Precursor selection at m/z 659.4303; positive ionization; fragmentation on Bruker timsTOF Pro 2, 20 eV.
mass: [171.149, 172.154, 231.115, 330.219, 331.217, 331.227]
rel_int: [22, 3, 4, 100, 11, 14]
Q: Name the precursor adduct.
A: [2M+H]+
Q: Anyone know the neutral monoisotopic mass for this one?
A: 329.2103
Q: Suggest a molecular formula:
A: C19H27N3O2
Q: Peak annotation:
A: 330.219 C19H28N3O2+; 171.149 C9H19N2O+
Q: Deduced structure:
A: CC(NC(=O)NC1Cc2ccccc2C1)C(=O)N1CCCCC1C
